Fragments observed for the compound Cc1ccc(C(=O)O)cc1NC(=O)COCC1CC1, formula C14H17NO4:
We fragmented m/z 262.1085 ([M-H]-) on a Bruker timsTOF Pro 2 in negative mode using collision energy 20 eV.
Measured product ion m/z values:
106.066 / 53 (C7H8N-), 111.045 / 5 (C6H7O2-), 163.063 / 13 (C9H9NO2-), 164.072 / 12 (C9H10NO2-), 200.107 / 4 (C13H14NO-), 218.119 / 100 (C13H16NO2-), 262.108 / 79 (C14H16NO4-)
CCS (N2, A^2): 167.8
